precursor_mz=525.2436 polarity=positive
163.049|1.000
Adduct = [2M+Na]+
Formula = C12H17N3O3
Smiles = Cc1cc(C(=O)N(C2CC2)C(C)C(=O)O)nn1C
Instrument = Bruker timsTOF Pro 2
Collision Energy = 60 eV
Ccs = 223.2
